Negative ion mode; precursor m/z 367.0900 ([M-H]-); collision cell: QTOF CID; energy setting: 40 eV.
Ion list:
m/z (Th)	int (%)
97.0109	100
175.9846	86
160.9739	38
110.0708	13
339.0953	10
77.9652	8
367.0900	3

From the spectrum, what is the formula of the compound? C15H20N4O3S2
Write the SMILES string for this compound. Cc1cc(N2CCCC(NS(=O)(=O)c3ccc(C)s3)C2=O)n(C)n1
